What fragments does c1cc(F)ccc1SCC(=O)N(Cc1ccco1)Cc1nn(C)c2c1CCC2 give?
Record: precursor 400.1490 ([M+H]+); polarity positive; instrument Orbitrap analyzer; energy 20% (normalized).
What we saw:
[135.0914, 100%] = C8H11N2+
[81.0332, 88%] = C5H5O+
[400.1481, 24%] = C21H23FN3O2S+
[203.1180, 14%]
[215.1180, 10%] = C13H15N2O+
[318.1076, 6%] = C16H17FN3OS+
[150.1025, 2%] = C8H12N3+
